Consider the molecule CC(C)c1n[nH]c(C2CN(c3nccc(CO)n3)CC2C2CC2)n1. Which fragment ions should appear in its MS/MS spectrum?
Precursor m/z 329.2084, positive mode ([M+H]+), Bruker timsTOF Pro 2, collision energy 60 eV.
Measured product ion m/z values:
81.046;57,93.045;59,108.056;63,120.057;57,134.072;65,135.080;46,138.104;53,150.103;71,162.103;82,171.080;100,176.119;82,188.119;46
Ion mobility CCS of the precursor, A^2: 185.1
